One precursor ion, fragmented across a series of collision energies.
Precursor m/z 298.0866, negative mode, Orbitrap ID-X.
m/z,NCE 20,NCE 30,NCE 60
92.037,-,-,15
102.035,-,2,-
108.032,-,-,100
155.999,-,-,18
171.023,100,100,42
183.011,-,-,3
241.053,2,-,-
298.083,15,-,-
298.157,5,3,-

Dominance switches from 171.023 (C6H7N2O2S-) to 108.032 (C5H4N2O-) across the collision energy range.
Adduct: [M-H]-
Formula: C12H17N3O4S
Smiles: CS(=O)(=O)c1ccc(NC(=O)NC2CCOCC2)cn1
